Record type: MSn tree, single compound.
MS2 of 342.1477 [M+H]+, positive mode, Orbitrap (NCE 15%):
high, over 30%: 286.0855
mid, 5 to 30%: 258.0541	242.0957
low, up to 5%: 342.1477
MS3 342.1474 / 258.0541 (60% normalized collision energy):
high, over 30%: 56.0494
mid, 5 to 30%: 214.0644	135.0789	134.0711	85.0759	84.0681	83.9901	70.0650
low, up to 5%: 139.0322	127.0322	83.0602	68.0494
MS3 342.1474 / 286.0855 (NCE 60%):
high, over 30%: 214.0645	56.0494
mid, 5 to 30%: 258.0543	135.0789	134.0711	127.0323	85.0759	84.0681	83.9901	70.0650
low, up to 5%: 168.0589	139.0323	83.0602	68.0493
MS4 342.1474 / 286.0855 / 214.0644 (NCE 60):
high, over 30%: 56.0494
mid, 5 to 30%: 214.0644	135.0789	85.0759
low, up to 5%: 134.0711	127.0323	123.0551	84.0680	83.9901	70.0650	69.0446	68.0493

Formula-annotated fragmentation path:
C15H24N3O4S+, minus C6H12 gives C9H12N3O4S+
C15H24N3O4S+, minus C4H8 gives C11H16N3O4S+, minus C3H4O2 gives C8H12N3O2S+
Determine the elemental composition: C15H23N3O4S. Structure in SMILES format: CCOC(=O)c1csc(N2CCN(C(=O)OC(C)(C)C)CC2)n1.
